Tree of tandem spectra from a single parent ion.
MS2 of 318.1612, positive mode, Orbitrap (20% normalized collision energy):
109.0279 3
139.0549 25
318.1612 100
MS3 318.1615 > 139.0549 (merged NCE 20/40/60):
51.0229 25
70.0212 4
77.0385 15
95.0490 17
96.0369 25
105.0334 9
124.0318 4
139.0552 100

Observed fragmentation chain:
C17H21FN3O2+ -(C9H13N3O)-> C8H8FO+
Q: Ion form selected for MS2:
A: [M+H]+
Q: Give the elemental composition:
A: C17H20FN3O2
Q: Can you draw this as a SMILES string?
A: C1c2nn(Cc3ccc(OC)c(F)c3)cc2C(=O)NCC1(C)C
Q: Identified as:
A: 2-[(3-fluoro-4-methoxyphenyl)methyl]-7,7-dimethyl-2H,4H,5H,6H,7H,8H-pyrazolo[4,3-c]azepin-4-one
